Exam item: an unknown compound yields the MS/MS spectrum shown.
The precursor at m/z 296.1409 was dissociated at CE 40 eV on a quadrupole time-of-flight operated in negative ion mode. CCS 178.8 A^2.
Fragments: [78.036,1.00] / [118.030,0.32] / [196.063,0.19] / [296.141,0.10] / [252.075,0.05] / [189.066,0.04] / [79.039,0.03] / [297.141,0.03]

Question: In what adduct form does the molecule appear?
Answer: [M-H]-
Question: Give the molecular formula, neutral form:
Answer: C17H19N3O2
Question: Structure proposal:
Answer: C(=O)(Nc1ccc(C(=O)N(CC)CC)cc1)c1ccncc1
